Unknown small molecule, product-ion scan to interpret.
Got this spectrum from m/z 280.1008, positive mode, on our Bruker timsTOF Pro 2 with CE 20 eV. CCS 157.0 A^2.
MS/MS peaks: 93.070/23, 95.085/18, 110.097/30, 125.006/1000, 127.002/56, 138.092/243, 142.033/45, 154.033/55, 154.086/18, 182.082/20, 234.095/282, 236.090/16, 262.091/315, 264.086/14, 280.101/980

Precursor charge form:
[M+H]+
Annotated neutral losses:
H2O (water) to 262.091, CH2O2 (formic acid (or H2O + CO)) to 234.095
What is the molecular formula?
C14H17NO3S
Enter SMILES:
Cc1cscc1C(=O)N1CC2CCC1C(C(=O)O)C2
